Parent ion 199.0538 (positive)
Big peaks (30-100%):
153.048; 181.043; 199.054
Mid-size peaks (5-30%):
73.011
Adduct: [M+H]+
Neutral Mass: 198.0463
Formula: C8H10N2O2S
Fragments: 181.043 C8H9N2OS+, 153.048 C7H9N2S+
Neutral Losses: H2O (water) to 181.043, CH2O2 (formic acid (or H2O + CO)) to 153.048
Name: 5-(cyclopropylamino)-3-methyl-1,2-thiazole-4-carboxylic acid
Smiles: Cc1nsc(NC2CC2)c1C(=O)O
Instrument: Orbitrap ID-X
Collision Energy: 20% (normalized)
